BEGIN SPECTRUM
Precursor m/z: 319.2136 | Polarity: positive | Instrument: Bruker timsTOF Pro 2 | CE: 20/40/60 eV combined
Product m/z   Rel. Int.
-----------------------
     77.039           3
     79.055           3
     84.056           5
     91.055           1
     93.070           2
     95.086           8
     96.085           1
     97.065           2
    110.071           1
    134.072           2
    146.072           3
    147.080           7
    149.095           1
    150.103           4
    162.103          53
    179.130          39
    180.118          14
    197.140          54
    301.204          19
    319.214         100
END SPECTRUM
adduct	[M+H]+
formula	C17H26N4O2
smiles	Cn1cnnc1C1CC(O)C(CNC(=O)C2CC3(CCC3)C2)C1
